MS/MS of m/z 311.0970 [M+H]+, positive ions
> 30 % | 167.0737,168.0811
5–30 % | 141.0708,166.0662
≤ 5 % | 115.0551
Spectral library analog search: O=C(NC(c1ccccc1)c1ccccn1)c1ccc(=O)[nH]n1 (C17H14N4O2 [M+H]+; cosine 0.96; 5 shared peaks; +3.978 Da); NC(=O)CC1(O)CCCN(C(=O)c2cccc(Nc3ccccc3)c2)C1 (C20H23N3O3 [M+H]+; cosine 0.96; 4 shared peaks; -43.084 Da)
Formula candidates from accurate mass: C11H18O10 (-0.9 ppm), C16H14N4OS (+2.9 ppm), C9H18ClF3N2O4 (-3.2 ppm), C9H11FN10S (+7.8 ppm), C14H24Cl2OS (-8.9 ppm); 58 CHNOPSFCl formulas within 10 ppm
Which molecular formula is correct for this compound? C16H14N4OS
Annotate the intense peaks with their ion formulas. 168.0811 C12H10N+; 167.0737 C12H9N+; 166.0662 C12H8N+
Moieties: amide; benzene ring; pyridine
Which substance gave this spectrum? N-(5-methyl-1,3,4-thiadiazol-2-yl)-1H,2H,3H-cyclopenta[b]quinoline-9-carboxamide
Structure, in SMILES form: c1(C)nnc(NC(=O)c2c3c(nc4ccccc24)CCC3)s1
Instrument: Bruker timsTOF Pro 2
Which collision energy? 60 eV
CCS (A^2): 172.6
